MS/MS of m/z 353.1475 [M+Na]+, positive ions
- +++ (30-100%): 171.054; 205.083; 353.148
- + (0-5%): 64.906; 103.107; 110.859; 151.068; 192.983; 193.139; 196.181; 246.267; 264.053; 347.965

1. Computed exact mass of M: 330.1580
2. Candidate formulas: C18H28ClFS (-0.4 ppm), C18H22N2O4 (+1.0 ppm), C12H24F2N2O6 (-5.9 ppm), C17H25F2O2P (+6.8 ppm), C11H27FN4O2S2 (+7.1 ppm); 49 CHNOPSFCl formulas within 10 ppm
3. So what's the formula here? C18H22N2O4
4. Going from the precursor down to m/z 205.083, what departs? C8H8N2O
5. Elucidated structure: COc1ccc(C#N)cc1NC(=O)CC1(C(=O)O)CCCCCC1
6. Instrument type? Bruker timsTOF Pro 2
7. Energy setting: 20 eV
8. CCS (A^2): 195.2
